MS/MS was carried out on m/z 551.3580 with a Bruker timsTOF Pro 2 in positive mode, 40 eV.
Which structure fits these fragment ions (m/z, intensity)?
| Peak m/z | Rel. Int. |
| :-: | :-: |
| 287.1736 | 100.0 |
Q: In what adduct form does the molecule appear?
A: [2M+Na]+
Q: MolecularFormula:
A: C15H24N2O2
Q: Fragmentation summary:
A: 287.1736 C15H24N2NaO2+
